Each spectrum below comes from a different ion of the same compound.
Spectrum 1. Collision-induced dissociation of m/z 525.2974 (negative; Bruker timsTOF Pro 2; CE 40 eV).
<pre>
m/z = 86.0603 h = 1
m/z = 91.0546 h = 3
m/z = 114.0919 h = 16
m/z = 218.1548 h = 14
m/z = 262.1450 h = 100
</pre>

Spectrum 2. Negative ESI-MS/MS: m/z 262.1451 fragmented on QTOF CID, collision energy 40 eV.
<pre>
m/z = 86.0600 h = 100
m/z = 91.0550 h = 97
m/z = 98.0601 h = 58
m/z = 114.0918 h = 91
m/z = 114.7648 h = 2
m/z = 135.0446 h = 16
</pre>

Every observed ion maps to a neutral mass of 263.1523 from 525.2974 as [2M-H]-, 263.1524 from 262.1451 as [M-H]-.
- Deduce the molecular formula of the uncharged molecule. C15H21NO3
- What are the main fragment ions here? from the [2M-H]- precursor, 262.1450 C15H20NO3-; 218.1548 C14H20NO-; 114.0919 C6H12NO-
- Annotation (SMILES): CCC(CC)C(=O)NCCc1cccc(C(=O)O)c1
